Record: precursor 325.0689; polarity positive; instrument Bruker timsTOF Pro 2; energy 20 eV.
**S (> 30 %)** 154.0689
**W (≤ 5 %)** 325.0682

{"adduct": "[M+H]+", "candidate_formulas": "C9H19F2O6PS (+2.5 ppm), C12H13FN6S2 (-3.4 ppm), C14H16N2O3S2 (+4.3 ppm), C12H5FN10O (-4.8 ppm), C19H10F2O3 (+5.6 ppm); 98 CHNOPSFCl formulas within 10 ppm", "formula": "C14H16N2O3S2", "fragments": "154.0689 C8H12NS+", "smiles": "CCC(C)(NC(=O)c1ccc(C(=O)O)s1)c1nc(C)cs1"}
